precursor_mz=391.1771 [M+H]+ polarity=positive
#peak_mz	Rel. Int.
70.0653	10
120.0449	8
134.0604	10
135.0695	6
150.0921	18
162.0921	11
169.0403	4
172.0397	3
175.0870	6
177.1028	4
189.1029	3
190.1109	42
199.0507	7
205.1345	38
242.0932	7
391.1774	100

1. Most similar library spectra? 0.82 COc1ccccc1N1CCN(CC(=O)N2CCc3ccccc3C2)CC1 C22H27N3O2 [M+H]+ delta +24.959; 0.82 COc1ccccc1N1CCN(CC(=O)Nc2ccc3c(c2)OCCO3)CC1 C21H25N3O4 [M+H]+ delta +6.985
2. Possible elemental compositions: C22H22N4O3 (+1.6 ppm), C13H29Cl2FN6O2 (-3.8 ppm), C17H31ClN4S2 (+5.0 ppm), C16H30ClF3N2OS (-5.4 ppm), C13H25F3N4O6 (-7.2 ppm); 109 CHNOPSFCl formulas within 10 ppm
3. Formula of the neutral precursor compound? C22H22N4O3
4. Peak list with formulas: 205.1345 C12H17N2O+, 190.1109 C11H14N2O+, 162.0921 C10H12NO+, 150.0921 C9H12NO+, 134.0604 C8H8NO+
5. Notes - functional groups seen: methoxy, tertiary amine, aniline nitrogen, benzene ring, piperazine, furan, pyrimidine
6. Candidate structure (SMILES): COc1ccccc1N1CCN(Cc2nc3c(oc4ccccc43)c(=O)[nH]2)CC1
7. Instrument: Bruker timsTOF Pro 2
8. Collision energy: 20/40/60 eV combined
9. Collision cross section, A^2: 198.7
